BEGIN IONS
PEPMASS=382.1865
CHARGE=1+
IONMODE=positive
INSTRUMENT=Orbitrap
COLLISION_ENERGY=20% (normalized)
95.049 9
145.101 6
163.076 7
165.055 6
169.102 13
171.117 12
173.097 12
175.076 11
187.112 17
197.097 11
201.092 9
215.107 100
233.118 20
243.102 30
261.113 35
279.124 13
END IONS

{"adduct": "[M+NH4]+", "formula": "C19H24O7", "precursor_ion": "C19H28NO7+", "fragments": "279.124 C15H19O5+, 261.113 C15H17O4+, 243.102 C15H15O3+, 233.118 C14H17O3+, 215.107 C14H15O2+, 197.097 C14H13O+, 187.112 C13H15O+, 173.097 C12H13O+", "class": "Lipids and lipid-like molecules > Prenol lipids > Terpene lactones", "groups": "ester; lactone; ketone; alcohol", "smiles": "C=C(C)C(=O)OC1CC(C)(O)C(=O)CC(O)C(C)=CC2OC(=O)C(=C)C21"}
